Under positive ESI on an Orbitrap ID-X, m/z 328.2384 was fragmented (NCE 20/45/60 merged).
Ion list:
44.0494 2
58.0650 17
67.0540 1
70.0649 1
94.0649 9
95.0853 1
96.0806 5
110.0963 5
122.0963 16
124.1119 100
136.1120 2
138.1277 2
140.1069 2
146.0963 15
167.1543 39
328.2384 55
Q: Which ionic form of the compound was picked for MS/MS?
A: [M+H]+
Q: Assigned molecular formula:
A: C20H29N3O
Q: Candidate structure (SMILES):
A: CN1CCCC2(CCN(CC(=O)Nc3ccc4c(c3)CCC4)C2)C1
